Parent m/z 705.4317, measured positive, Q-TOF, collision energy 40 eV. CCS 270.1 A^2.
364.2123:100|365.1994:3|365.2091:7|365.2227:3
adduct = [2M+Na]+
formula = C19H27N5O
precursor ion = C38H54N10NaO2+
